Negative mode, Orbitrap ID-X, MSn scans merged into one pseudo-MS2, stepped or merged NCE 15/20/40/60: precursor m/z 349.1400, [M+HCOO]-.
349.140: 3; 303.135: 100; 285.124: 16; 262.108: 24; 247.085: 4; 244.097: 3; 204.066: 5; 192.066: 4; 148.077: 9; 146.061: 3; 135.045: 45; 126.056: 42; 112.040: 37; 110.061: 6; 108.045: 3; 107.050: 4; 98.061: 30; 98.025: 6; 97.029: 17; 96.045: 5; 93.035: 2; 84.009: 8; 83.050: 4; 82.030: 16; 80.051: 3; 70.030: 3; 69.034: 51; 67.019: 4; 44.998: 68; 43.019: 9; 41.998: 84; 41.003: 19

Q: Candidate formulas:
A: C13H24ClF3O2 (+0.3 ppm), C16H20N2O4 (-1.7 ppm), C15H23F2O2P (+4.7 ppm), C11H23F3N2O2S (-4.7 ppm); 16 CHNOPSFCl formulas within 5 ppm
Q: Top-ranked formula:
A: C16H20N2O4
Q: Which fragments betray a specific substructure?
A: 41.998 = cyanate
Q: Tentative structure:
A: Cc1noc(C)c1CC(=O)NCC1(O)CCCc2occc21
